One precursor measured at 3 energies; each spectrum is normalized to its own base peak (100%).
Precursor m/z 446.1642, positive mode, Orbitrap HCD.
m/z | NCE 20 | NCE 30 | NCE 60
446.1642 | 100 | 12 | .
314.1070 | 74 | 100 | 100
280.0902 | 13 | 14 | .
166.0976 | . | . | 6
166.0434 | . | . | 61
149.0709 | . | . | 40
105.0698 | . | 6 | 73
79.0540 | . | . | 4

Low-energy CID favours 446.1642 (C24H24N5O2S+), whereas high-energy CID favours 314.1070 (C15H16N5OS+).
Adduct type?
[M+H]+
For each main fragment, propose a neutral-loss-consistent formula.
314.1070 C15H16N5OS+; 280.0902 C16H14N3S+; 166.0434 C7H8N3S+; 149.0709 C8H9N2O+; 105.0698 C8H9+
What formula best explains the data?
C24H23N5O2S
Proposed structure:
Cc1cccc(CC(=O)Nc2cc(-c3cccs3)nn2-c2nc(=O)c3c([nH]2)CCCC3)c1
